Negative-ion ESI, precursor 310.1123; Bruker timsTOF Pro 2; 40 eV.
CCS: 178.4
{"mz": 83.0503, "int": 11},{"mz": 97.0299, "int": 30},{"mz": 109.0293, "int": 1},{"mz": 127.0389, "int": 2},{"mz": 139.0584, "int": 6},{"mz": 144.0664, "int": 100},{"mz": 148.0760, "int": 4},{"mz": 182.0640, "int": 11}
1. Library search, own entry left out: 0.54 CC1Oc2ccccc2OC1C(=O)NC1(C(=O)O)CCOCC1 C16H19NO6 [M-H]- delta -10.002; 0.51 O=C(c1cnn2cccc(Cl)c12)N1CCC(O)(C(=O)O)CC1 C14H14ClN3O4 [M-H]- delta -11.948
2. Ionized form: [M-H]-
3. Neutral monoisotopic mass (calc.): 311.1191
4. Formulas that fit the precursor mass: C8H21N7O2S2 (-0.8 ppm), C15H21NO4S (+1.4 ppm), C7H17F4N5O4 (-6.7 ppm), C11H23ClN3O3P (+9.7 ppm); 35 CHNOPSFCl formulas within 10 ppm
5. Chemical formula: C15H21NO4S
6. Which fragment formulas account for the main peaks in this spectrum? 182.0640 C9H12NOS-, 148.0760 C9H10NO-, 144.0664 C6H10NO3-, 139.0584 C8H11S-, 97.0299 C5H5O2-, 83.0503 C5H7O-
7. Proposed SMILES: C(=O)(CCCc1ccc(C)s1)NC1(CC(=O)O)CCOC1
